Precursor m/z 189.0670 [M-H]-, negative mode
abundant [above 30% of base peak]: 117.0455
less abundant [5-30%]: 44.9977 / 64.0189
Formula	C10H10N2O2
Fragments	117.0455 C7H5N2-; 44.9977 CHO2-
Smiles	CC(C(=O)O)n1cnc2ccccc21
Instrument	Orbitrap ID-X
Collision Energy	NCE 60%
